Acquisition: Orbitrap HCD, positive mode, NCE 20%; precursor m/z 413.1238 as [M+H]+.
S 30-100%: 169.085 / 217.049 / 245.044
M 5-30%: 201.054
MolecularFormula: C22H20O8
Translate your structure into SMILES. COc1cc(C2c3cc4c(cc3C(=O)C3COC(=O)C32)OCO4)cc(OC)c1OC
Compound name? Podophyllotoxone
